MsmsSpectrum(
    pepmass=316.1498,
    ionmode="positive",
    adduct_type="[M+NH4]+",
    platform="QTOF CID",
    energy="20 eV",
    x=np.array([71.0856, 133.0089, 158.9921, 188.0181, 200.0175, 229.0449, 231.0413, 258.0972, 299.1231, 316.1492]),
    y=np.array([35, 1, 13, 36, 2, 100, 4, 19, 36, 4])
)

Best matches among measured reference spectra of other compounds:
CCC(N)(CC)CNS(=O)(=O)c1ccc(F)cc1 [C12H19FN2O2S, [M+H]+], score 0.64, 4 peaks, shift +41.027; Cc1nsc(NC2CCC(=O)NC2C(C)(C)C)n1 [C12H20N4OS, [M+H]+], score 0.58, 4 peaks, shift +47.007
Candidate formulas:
C14H19FN2O2S (+2.8 ppm), C7H16F2N8OS (+8.0 ppm), C9H17F3N6S (-9.3 ppm); 35 CHNOPSFCl formulas within 10 ppm
Which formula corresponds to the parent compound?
C14H19FN2O2S
Write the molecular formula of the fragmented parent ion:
C14H23FN3O2S+
Annotate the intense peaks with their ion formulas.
299.1231 C14H20FN2O2S+; 258.0972 C12H17FNO2S+; 229.0449 C9H10FN2O2S+; 188.0181 C7H7FNO2S+; 71.0856 C5H11+
Which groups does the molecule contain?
nitrile; sulfonamide; benzene ring; aryl fluoride
Molecule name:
N-(2-cyanoethyl)-N-(2,2-dimethylpropyl)-2-fluorobenzene-1-sulfonamide
Structure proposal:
O=S(=O)(c1ccccc1F)N(CCC#N)CC(C)(C)C
